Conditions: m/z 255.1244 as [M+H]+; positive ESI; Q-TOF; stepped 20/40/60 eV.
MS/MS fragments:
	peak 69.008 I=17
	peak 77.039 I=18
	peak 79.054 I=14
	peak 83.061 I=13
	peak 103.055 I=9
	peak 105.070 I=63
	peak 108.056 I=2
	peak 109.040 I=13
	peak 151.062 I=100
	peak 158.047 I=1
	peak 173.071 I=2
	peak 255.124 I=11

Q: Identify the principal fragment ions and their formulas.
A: 151.062 C6H7N4O+; 105.070 C8H9+; 77.039 C6H5+
Q: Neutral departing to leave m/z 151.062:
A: C8H8
Q: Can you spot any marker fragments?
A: 77.039 = phenyl
Q: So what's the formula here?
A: C14H14N4O
Q: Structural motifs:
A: benzene ring; pyrazole
Q: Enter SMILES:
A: Cc1ccc(Cc2noc(-c3ccnn3C)n2)cc1
Q: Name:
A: 5-(1-methyl-1H-pyrazol-5-yl)-3-[(4-methylphenyl)methyl]-1,2,4-oxadiazole
